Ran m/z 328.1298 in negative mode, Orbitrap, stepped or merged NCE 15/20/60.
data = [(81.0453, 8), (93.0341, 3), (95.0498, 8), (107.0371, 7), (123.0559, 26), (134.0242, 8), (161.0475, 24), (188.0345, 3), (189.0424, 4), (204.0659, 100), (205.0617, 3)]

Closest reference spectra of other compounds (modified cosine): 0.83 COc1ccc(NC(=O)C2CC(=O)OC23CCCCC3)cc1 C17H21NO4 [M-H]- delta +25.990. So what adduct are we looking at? [M-H]-. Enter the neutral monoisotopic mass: 329.1376. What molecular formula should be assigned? C17H19N3O4. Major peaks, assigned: 204.0659 C11H10NO3-; 189.0424 C10H7NO3-; 161.0475 C9H7NO2-; 134.0242 C7H4NO2-; 123.0559 C6H7N2O-; 107.0371 C6H5NO-; 95.0498 C6H7O-; 81.0453 C4H5N2-. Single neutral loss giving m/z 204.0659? C6H8N2O. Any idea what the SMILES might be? COc1ccc(NC(=O)CCC(=O)NN=Cc2ccc(C)o2)cc1.
